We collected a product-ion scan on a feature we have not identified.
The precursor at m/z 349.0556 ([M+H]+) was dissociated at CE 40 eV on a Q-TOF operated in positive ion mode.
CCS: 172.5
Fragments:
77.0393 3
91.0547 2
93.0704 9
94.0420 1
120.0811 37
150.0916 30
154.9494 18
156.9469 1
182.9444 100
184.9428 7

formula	C16H17BrN2O2
smiles	O(C)c1c(C)cnc(CNC(=O)c2ccccc2Br)c1C
